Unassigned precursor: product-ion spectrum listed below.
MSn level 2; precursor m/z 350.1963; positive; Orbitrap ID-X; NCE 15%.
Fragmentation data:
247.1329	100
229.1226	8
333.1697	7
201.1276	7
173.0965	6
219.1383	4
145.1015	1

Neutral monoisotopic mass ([M+NH4]+): 350.1963 - 18.0338 = 332.1625 Da
With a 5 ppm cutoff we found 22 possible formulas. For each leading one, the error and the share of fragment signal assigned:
C10H26FN4O5P 0.0 ppm, 97%
C19H24O5 +0.3 ppm, 100%
C9H22F2N6O5 +1.5 ppm, 96%
C13H25N4O4P +3.4 ppm, 95%
C12H21FN6O4 +4.9 ppm, 95%
Candidate C19H24O5 preferred (+0.3 ppm, RDBE 8); candidates such as C10H26FN4O5P achieve the same coverage only with more heteroatom kinds.
Which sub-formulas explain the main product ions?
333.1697 C19H25O5+, loss of ammonia from the adduct (H3N)
247.1329 C15H19O3+, loss of C4H9NO2
229.1226 C15H17O2+, loss of C4H11NO3
219.1383 C14H19O2+, loss of C5H9NO3
201.1276 C14H17O+, loss of C5H11NO4
173.0965 C12H13O+, loss of C7H15NO4
Here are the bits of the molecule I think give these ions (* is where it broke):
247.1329 *C1C2C(CC(C)C3C=CC(=O)C13C)OC(=O)C2C
Thus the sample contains Arnicolide D (C19H24O5), drawn as C=C(C)C(=O)OC1C2C(CC(C)C3C=CC(=O)C31C)OC(=O)C2C.
NP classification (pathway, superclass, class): Terpenoids; Sesquiterpenoids
